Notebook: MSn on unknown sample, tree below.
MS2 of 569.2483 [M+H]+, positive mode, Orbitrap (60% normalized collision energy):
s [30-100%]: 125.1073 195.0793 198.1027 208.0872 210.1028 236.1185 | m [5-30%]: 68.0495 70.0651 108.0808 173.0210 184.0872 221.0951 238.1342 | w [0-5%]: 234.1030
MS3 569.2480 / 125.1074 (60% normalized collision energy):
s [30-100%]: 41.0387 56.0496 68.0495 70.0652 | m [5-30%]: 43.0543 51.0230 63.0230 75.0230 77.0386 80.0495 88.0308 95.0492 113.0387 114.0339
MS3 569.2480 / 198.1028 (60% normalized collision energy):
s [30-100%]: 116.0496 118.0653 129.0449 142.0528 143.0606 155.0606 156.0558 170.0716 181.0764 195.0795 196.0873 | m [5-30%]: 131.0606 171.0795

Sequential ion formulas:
C29H32F3N6O3+, minus C22H19F3N4O3 gives C7H13N2+
C29H32F3N6O3+, minus C17H20F3N3O3 gives C12H12N3+
Formula	C29H31F3N6O3
Class	Benzoic acids and derivatives
Smiles	O=C(NCC(=O)N1CCC(NC2CCC(O)(c3ccc(-c4ncccn4)cn3)CC2)C1)c1cccc(C(F)(F)F)c1
